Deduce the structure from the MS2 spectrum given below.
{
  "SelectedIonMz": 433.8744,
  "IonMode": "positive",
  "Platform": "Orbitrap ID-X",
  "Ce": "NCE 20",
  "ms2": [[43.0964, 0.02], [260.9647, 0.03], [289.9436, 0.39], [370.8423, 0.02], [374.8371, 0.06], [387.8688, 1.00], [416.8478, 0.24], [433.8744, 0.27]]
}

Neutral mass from [M+H]+: 433.8744 - 1.0073 = 432.8671 Da.
The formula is C9H9I2NO3 (-0.2 ppm, RDBE 5).
Peak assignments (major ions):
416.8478 C9H7I2O3+, loss of ammonia (H3N)
387.8688 C8H8I2NO+, loss of formic acid (or H2O + CO) (CH2O2)
289.9436 C9H7IO3+, loss of H3IN
Portions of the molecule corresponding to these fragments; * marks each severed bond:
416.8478 *C(Cc1cc(I)c(O)c(I)c1)C(=O)O
387.8688 *C(N)Cc1cc(I)c(O)c(I)c1
Biosynthetic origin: Amino acids and Peptides; Small peptides
Taxonomic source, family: Hominidae
Top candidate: 3,5-Diiodo-L-tyrosine, C9H9I2NO3, SMILES NC(Cc1cc(I)c(O)c(I)c1)C(=O)O
